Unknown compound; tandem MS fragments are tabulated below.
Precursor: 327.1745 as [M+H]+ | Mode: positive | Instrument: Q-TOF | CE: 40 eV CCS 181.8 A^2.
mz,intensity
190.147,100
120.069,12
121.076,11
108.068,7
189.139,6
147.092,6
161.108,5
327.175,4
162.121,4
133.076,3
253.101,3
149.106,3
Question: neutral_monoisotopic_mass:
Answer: 326.1664
Question: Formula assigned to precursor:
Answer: C16H27N2O3S+
Question: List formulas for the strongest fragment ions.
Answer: 190.147 C12H18N2+, 189.139 C12H17N2+, 161.108 C10H13N2+, 147.092 C9H11N2+, 121.076 C7H9N2+, 120.069 C7H8N2+, 108.068 C6H8N2+
Question: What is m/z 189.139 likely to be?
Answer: C12H17N2+
Question: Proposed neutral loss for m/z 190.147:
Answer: C4H9O3S
Question: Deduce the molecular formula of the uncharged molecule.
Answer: C16H26N2O3S
Question: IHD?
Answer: 5
Question: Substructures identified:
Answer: methoxy; aniline nitrogen; sulfonamide; benzene ring
Question: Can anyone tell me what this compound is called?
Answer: N-[3-(azepan-1-yl)phenyl]-2-methoxypropane-1-sulfonamide
Question: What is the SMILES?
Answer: COC(C)CS(=O)(=O)Nc1cccc(N2CCCCCC2)c1
